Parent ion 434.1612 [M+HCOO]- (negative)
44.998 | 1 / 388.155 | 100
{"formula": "C24H23NO4", "fragments": "388.155 C24H22NO4-", "neutral_losses": "CH2O2 (formic acid from the adduct) to 388.155", "rdbe": "14", "smiles": "CCC(Oc1cccc(NC(=O)c2cccc(OC)c2)c1)C(=O)c1ccccc1", "instrument": "Orbitrap ID-X", "collision_energy": "NCE 15%"}
